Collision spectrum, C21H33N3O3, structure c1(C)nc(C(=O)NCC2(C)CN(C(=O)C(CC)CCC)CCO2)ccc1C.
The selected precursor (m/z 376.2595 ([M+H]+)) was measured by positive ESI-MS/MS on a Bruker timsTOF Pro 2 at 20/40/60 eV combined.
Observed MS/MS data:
77.0391:3 79.0548:4 85.1018:7 94.0653:3 96.0809:4 106.0652:38 114.0916:27 124.0761:2 134.0603:19 151.0870:18 152.0797:2 156.1385:8 157.1227:5 163.0868:2 191.1183:4 203.1184:22 226.1805:7 246.1606:8 264.1711:44 376.2602:100
